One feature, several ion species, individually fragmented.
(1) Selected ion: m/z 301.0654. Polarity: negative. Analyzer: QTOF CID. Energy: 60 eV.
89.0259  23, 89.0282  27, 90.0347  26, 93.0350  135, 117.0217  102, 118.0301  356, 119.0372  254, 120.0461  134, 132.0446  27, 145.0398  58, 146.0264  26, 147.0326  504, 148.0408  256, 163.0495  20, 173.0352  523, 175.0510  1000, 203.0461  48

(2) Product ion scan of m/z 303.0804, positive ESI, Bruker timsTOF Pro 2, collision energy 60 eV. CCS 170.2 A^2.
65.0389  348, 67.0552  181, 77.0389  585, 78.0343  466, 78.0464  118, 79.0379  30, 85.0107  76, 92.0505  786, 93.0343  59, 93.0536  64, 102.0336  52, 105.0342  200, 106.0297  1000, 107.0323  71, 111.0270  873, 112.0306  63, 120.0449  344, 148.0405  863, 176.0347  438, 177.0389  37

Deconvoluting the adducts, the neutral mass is 302.0727 from 301.0654 as [M-H]-; 302.0731 from 303.0804 as [M+H]+.
{"formula": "C15H14N2O3S", "fragments": "from the [M-H]- precursor, 175.0510 C9H7N2O2-, 173.0352 C9H5N2O2-, 148.0408 C8H6NO2-, 147.0326 C8H5NO2-, 118.0301 C7H4NO-", "smiles": "O=C1COc2cc(C(=O)NCCc3ccsc3)ccc2N1"}
